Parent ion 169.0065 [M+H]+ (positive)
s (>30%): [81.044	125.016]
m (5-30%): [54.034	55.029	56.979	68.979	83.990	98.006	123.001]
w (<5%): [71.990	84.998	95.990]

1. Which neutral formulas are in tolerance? C6H4N2O2S (-0.7 ppm), C5H6ClFO3 (+1.6 ppm), C4H6FO4P (+2.7 ppm)
2. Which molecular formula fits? C6H4N2O2S
3. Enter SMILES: O=C(O)c1cn2ccnc2s1
4. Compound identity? IMIDAZO[2,1-B]THIAZOLE-2-CARBOXYLIC ACID
5. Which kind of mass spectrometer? Orbitrap ID-X
6. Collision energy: 60% (normalized)
